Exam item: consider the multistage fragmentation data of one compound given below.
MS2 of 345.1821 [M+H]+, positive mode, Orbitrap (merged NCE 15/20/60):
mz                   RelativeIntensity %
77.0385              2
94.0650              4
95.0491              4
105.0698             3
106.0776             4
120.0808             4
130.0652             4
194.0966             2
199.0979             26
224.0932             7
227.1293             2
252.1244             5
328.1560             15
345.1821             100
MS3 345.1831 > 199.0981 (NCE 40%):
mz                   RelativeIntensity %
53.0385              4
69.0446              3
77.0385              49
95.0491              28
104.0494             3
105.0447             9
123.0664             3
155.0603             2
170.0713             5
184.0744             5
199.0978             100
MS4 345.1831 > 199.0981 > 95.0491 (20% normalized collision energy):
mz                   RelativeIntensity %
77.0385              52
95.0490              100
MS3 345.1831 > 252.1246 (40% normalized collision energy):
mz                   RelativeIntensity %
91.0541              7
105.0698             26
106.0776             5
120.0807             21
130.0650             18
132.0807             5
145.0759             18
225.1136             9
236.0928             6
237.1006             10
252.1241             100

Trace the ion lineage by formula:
C20H21N6+ -(C6H7N)-> C14H14N5+
1. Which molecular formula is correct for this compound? C20H20N6
2. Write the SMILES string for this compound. Cc1ccc(Nc2nc(Nc3ccccc3)c3cnn(C)c3n2)cc1C
